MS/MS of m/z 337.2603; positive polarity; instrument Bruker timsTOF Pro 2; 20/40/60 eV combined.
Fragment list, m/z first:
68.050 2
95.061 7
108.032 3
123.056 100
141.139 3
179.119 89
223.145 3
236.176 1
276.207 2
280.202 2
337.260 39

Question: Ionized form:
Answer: [M+H]+
Question: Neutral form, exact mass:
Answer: 336.2525
Question: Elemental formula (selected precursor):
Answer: C18H33N4O2+
Question: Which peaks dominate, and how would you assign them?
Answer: 179.119 C10H15N2O+; 123.056 C6H7N2O+; 95.061 C5H7N2+
Question: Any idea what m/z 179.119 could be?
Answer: C10H15N2O+
Question: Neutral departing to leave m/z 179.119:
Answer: C8H18N2O
Question: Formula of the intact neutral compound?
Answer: C18H32N4O2
Question: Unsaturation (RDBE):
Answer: 5
Question: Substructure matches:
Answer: amide; alcohol; tertiary amine; piperazine; pyrazole
Question: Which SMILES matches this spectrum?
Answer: CCc1c(C(=O)N2CC(C)N(CCO)C(C)C2)cnn1CC(C)C
